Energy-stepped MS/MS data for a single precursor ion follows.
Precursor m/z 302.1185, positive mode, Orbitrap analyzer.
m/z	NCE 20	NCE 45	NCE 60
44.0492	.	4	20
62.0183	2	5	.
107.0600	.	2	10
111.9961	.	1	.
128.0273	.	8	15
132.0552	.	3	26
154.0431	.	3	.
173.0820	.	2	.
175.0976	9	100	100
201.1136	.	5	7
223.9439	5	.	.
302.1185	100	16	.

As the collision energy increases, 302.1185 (C13H16N7S+) gives way to 175.0976 (C9H11N4+) as the dominant ion.
Question: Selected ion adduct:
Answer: [M+H]+
Question: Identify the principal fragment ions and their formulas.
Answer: 175.0976 C9H11N4+, 132.0552 C7H6N3+, 128.0273 C4H6N3S+, 44.0492 C2H6N+
Question: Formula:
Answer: C13H15N7S
Question: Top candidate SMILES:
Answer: Cn1ccc2c(N3CCN(c4cnsn4)CC3)ncnc21
Question: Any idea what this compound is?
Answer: 1-{7-methyl-7H-pyrrolo[2,3-d]pyrimidin-4-yl}-4-(1,2,5-thiadiazol-3-yl)piperazine
